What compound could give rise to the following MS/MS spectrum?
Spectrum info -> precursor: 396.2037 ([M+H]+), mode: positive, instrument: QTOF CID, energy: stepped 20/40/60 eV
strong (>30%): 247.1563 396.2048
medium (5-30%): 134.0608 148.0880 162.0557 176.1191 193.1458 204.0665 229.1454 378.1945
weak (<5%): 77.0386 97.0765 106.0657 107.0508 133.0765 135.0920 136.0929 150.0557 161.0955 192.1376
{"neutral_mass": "395.1957", "formula": "C21H25N5O3", "rdbe": "12", "groups": "amide, lactam, tertiary amine, aniline nitrogen, benzene ring, pyridine, piperazine", "smiles": "O=C(CCN1C(=O)COc2ccccc21)Nc1ccc(N2CCN(C)CC2)cn1"}
